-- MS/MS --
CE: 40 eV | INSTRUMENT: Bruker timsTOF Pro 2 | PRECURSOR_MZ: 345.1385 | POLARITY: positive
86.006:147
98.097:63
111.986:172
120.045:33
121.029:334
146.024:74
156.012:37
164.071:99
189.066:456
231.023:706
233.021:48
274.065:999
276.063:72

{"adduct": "[M+H]+", "neutral_mass": "344.1307", "precursor_ion": "C17H21N4O2S+", "neutral_losses": "C4H9N (pyrrolidine) to 274.065", "formula": "C17H20N4O2S", "rdbe": "10", "groups": "amide, tertiary amine, benzene ring, pyrrolidine, thiazole", "smiles": "O=C(NCCN1CCCC1)c1ccc(NC(=O)c2cscn2)cc1", "name": "N-(4-{[2-(pyrrolidin-1-yl)ethyl]carbamoyl}phenyl)-1,3-thiazole-4-carboxamide"}
